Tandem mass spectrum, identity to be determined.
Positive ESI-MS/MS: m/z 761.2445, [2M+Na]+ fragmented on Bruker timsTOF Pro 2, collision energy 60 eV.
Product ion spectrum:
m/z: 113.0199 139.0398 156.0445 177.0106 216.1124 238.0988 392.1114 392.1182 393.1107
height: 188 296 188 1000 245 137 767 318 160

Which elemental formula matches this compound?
C18H19N5O2S
Molecular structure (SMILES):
C=CCn1c(SCc2nc(C)cc(O)n2)nnc1-c1ccccc1OC
